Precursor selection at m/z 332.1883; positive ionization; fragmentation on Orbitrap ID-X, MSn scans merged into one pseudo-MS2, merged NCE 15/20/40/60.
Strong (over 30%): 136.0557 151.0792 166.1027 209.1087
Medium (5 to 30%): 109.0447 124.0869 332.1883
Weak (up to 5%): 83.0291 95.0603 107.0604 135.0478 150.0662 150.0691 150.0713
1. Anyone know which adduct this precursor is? [M+H]+
2. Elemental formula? C17H22FN5O
3. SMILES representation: Cc1nccc(CNC(=O)NC(C)c2cc(F)ccc2N(C)C)n1
4. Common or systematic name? 1-{1-[2-(dimethylamino)-5-fluorophenyl]ethyl}-3-[(2-methylpyrimidin-4-yl)methyl]urea
